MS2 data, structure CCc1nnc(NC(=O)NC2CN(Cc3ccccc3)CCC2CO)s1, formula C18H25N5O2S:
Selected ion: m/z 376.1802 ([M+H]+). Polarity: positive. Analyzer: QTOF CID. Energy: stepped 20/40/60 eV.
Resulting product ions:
up to 5%: [130.044 [C4H8N3S+]]
5 to 30%: [156.023 [C5H6N3OS+] 204.139 [C13H18NO+] 221.166 [C13H21N2O+] 376.181 [C18H26N5O2S+]]
over 30%: [91.055 [C7H7+] 247.145 [C14H19N2O2+]]
Ion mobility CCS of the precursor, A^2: 196.8
